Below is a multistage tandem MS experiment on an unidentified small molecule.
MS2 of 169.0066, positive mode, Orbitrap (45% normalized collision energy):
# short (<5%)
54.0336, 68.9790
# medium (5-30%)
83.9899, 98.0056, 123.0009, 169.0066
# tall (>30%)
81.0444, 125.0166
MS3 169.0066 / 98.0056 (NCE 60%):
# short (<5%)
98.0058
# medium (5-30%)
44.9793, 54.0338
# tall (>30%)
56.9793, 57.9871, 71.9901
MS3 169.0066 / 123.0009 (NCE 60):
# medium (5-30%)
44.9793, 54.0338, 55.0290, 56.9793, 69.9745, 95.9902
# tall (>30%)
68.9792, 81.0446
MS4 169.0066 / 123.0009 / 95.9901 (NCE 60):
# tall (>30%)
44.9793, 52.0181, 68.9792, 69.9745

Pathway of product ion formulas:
C6H5N2O2S+, minus CH2O2 gives C5H3N2S+, minus CHN gives C4H2NS+
adduct: [M+H]+
formula: C6H4N2O2S
smiles: O=C(O)c1cn2ccnc2s1
name: IMIDAZO[2,1-B]THIAZOLE-2-CARBOXYLIC ACID
